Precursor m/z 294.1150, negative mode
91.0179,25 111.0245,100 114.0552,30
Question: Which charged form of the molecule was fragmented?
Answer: [M-H]-
Question: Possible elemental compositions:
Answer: C15H18FNO4 (+1.0 ppm), C12H23Cl2N3O (+1.6 ppm), C12H19F2NO5 (-2.9 ppm), C18H17NO3 (+4.9 ppm); 27 CHNOPSFCl formulas within 10 ppm
Question: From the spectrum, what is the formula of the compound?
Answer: C15H18FNO4
Question: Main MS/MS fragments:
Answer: 114.0552 C5H8NO2-, 91.0179 C6H3O-
Question: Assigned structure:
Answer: C1CCC(C(=O)O)N1C(=O)CCCOc1ccccc1F
Question: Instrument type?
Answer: Bruker timsTOF Pro 2
Question: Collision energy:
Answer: 60 eV
Question: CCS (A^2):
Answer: 169.5
